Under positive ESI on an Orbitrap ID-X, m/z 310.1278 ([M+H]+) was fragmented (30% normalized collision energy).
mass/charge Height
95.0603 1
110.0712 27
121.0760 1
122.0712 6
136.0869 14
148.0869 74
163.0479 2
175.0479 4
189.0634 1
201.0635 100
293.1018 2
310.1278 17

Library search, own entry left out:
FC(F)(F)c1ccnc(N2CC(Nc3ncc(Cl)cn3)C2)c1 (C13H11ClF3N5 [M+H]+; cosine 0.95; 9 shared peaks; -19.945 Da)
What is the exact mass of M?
309.1201
Which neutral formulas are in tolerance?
C10H20ClN5O4 (+0.5 ppm), C14H14F3N5 (+1.3 ppm), C15H19NO6 (-2.3 ppm), C11H16ClN9 (-3.9 ppm), C11H21ClFN5S (+4.9 ppm); 12 CHNOPSFCl formulas within 5 ppm
Molecular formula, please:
C14H14F3N5
What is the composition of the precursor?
C14H15F3N5+
Product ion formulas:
201.0635 C9H8F3N2+, 148.0869 C8H10N3+, 110.0712 C5H8N3+
From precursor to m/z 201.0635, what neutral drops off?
C5H7N3
Candidate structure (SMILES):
Cc1cc(NC2CN(c3cc(C(F)(F)F)ccn3)C2)ncn1
